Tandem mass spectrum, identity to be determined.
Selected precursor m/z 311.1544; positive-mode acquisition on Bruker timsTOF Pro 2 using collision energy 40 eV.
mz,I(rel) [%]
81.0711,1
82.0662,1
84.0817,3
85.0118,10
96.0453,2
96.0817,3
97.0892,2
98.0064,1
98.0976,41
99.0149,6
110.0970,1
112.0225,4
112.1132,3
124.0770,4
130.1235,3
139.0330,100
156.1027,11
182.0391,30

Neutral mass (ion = [M+H]+): 311.1544 - 1.0073 = 310.1471 Da.
For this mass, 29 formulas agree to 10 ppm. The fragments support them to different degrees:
C14H22N4O2S +2.5 ppm, 100%
C12H24FN2O4P +4.4 ppm, 92%
C11H20F2N4O4 +6.0 ppm, 100%
Fragments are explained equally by C14H22N4O2S and C11H20F2N4O4; identified formula C14H22N4O2S (+2.5 ppm, RDBE 6).
Explained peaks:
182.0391 C7H8N3OS+, loss of C7H15NO
156.1027 C8H14NO2+, loss of C6H9N3S
139.0330 C6H7N2S+, loss of C8H16N2O2
124.0770 C7H10NO+, loss of C7H13N3OS
98.0976 C6H12N+, loss of C8H11N3O2S
Bond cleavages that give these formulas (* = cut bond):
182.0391 *C(=O)NCc1nnc(C2CC2)s1
156.1027 *C(=O)N1CCCC(C)(OC)C1
139.0330 *Cc1nnc(C2CC2)s1
124.0770 *C(=O)N1CCCC(*)(C)C1
The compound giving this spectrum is N-[(5-cyclopropyl-1,3,4-thiadiazol-2-yl)methyl]-3-methoxy-3-methylpiperidine-1-carboxamide, C14H22N4O2S, SMILES COC1(C)CCCN(C(=O)NCc2nnc(C3CC3)s2)C1.
